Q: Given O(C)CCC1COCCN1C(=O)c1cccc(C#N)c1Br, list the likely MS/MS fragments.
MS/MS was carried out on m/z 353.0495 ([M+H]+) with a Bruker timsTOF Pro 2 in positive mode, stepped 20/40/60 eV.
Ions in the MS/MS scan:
(207.940, 100) (C8H3BrNO+)
(321.024, 61) (C14H14BrN2O2+)
(179.945, 31) (C7H3BrN+)
(100.018, 14) (C7H2N+)
(292.992, 9) (C12H10BrN2O2+)
(353.048, 2) (C15H18BrN2O3+)
